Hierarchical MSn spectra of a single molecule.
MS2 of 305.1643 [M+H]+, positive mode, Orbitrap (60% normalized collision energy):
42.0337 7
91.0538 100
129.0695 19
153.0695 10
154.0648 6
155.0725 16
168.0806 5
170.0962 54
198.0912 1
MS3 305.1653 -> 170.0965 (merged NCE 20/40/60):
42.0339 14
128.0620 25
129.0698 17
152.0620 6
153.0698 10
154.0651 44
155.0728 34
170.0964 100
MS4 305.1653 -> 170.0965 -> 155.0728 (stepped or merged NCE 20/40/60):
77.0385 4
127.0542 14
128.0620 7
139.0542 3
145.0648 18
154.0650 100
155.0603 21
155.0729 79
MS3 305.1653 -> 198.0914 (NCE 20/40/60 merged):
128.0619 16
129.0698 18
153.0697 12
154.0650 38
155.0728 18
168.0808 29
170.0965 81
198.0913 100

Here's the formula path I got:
C20H21N2O+ -(C8H9NO)-> C12H12N+ -(CH3)-> C11H9N+
C20H21N2O+ -(C7H9N)-> C13H12NO+
What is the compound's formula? C20H20N2O. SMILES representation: c1(CN2C(=O)CCC2c2c(C)[nH]c3ccccc23)ccccc1.
